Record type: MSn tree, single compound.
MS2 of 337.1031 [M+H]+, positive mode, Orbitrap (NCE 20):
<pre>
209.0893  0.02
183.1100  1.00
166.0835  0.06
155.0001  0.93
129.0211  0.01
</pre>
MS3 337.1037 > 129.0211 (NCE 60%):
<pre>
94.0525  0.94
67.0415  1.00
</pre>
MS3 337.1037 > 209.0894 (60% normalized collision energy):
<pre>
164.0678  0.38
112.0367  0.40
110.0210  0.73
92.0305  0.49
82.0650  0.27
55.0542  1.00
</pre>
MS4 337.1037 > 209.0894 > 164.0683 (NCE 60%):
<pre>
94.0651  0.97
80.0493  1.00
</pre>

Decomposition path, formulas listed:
C13H17ClF3N4O+ -(C8H11F3N2O)-> C5H6ClN2+
C13H17ClF3N4O+ -(C5H5ClN2)-> C8H12F3N2O+ -(CH3NO)-> C7H9F3N+
{"formula": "C13H16ClF3N4O", "smiles": "FC(F)(F)CN1CCC(CNC(=O)Nc2cncc(Cl)c2)C1"}
